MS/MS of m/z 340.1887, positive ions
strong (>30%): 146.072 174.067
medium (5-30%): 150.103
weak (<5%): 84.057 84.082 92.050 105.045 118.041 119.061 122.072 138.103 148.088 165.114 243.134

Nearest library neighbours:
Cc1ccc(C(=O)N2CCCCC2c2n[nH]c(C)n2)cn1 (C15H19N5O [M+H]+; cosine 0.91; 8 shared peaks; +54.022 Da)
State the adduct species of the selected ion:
[M+H]+
Write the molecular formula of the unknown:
C17H21N7O
What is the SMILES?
Cc1cc(C(=O)N2CCCCC2c2n[nH]c(C)n2)c2cnn(C)c2n1
Which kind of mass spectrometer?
Bruker timsTOF Pro 2
Energy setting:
40 eV
CCS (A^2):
186.7
